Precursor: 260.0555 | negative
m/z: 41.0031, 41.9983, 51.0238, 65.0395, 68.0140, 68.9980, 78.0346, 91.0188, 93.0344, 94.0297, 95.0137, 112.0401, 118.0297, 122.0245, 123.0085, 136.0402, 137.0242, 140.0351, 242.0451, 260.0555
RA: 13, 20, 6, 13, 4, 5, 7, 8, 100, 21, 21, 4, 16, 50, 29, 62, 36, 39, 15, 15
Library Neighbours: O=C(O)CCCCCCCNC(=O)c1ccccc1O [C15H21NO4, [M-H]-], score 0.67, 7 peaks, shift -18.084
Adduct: [M-H]-
Formula: C13H11NO5
Fragments: 140.0351 C6H6NO3-; 137.0242 C7H5O3-; 136.0402 C7H6NO2-; 122.0245 C6H4NO2-; 93.0344 C6H5O-
Diagnostic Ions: 41.9983 = cyanate
Smiles: C1=C(NC(=O)c2ccccc2O)C(O)C2OC2C1=O
Name: (+)-DHMEQ
Instrument: Orbitrap ID-X, MSn scans merged into one pseudo-MS2
Collision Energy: NCE 20/30/40/60 merged
